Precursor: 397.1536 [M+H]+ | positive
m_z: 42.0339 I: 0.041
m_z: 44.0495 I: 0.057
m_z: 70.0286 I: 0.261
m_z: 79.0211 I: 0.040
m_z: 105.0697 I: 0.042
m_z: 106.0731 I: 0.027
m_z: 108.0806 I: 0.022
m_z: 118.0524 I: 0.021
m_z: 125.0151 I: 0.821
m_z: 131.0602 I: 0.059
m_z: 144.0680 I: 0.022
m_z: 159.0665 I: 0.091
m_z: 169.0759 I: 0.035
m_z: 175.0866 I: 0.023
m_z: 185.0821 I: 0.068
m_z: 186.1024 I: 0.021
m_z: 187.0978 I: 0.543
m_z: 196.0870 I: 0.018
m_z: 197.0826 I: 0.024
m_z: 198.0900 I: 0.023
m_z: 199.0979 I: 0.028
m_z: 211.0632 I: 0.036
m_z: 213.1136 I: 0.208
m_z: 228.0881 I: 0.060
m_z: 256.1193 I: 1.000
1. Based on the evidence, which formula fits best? C20H21ClN6O
2. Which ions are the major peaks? 256.1193 C13H14N5O+, 213.1136 C12H13N4+, 187.0978 C10H11N4+, 125.0151 C7H6Cl+, 70.0286 C3H4NO+
3. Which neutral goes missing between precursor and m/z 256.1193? C7H8ClN
4. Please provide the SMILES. c1(Cl)ccc(CNC(=O)NCCn2nc(-c3cnccn3)cc2C2CC2)cc1
5. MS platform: Orbitrap ID-X
6. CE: 60% (normalized)
